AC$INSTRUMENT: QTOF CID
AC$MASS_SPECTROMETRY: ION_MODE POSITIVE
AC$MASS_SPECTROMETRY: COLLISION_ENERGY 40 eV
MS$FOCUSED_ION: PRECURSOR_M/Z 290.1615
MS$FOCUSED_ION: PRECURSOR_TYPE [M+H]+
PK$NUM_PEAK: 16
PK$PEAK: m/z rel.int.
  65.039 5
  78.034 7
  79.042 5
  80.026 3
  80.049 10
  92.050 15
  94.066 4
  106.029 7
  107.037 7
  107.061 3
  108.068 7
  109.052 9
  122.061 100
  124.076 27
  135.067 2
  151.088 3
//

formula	C14H19N5O2
smiles	c1ncc(OC)cc1CN1CC(OC)C(c2c[nH]nn2)C1
